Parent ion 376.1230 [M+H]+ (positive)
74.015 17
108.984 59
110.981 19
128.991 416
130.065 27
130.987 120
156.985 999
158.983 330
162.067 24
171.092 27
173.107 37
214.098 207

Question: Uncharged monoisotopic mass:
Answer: 375.1150
Question: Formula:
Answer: C19H19ClFN3O2
Question: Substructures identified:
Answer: amide, aniline nitrogen, benzene ring, piperidine, aryl fluoride, aryl chloride
Question: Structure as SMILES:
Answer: C1CCCCN1c1ccc(C(N)=O)cc1NC(=O)c1ccc(Cl)cc1F
Question: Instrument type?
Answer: Bruker timsTOF Pro 2
Question: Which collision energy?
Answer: 60 eV
Question: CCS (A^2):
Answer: 189.5
